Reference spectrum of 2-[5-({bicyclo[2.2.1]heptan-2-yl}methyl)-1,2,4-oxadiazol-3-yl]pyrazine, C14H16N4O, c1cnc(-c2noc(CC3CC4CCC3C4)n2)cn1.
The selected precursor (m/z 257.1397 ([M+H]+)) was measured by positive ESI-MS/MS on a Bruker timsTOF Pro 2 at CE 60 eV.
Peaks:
(65.039; 15.4)
(67.055; 92.2)
(77.038; 16.3)
(79.029; 8.7)
(79.054; 24.4)
(80.037; 6.6)
(80.062; 9.4)
(81.071; 14.4)
(91.055; 12.7)
(93.070; 23.3)
(94.040; 3.1)
(95.024; 8.4)
(95.086; 100.0)
(106.040; 26.3)
(109.101; 6.3)
(122.036; 73.3)
Collision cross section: 164.2
